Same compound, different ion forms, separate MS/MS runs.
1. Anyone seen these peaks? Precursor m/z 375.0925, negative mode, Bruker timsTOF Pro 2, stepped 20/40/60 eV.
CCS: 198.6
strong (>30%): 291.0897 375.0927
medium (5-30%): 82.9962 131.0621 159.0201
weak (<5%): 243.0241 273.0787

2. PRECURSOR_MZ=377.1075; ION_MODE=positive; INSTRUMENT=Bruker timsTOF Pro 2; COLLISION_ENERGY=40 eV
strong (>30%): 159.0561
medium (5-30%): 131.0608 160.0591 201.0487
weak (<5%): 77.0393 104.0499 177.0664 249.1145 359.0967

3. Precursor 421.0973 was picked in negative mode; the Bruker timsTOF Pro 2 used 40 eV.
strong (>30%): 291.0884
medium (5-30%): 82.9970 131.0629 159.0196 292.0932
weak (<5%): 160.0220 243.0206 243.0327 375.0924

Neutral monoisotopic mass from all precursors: 376.0998 from 375.0925 as [M-H]-; 376.1002 from 377.1075 as [M+H]+; 376.0991 from 421.0973 as [M+HCOO]-.
FORMULA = C20H16N4O2S
FRAGMENTS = from the [M+HCOO]- precursor, 291.0884 C16H11N4O2-, 131.0629 C8H7N2-, 82.9970 C4H3S-
SMILES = Cc1ccn2cc(C(=O)Nc3cccc(NC(=O)c4cccs4)c3)nc2c1
NAME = 7-methyl-N-[3-(thiophene-2-amido)phenyl]imidazo[1,2-a]pyridine-2-carboxamide
